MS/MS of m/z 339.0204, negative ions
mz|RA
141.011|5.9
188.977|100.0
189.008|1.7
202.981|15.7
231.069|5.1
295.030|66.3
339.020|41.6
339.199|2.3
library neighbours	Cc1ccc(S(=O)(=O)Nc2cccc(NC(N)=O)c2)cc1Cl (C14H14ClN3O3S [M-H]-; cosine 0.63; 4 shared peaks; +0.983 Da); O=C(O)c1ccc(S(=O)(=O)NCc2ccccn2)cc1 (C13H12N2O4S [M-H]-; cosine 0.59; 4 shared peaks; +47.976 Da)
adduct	[M-H]-
formula	C14H13ClN2O4S
precursor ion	C14H12ClN2O4S-
fragments	295.030 C13H12ClN2O2S-
groups	carboxylic acid; sulfonamide; benzene ring; pyridine; aryl chloride
smiles	Cc1cc(S(=O)(=O)NCc2cc(Cl)ccn2)ccc1C(=O)O
instrument	Orbitrap ID-X
collision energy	20% (normalized)
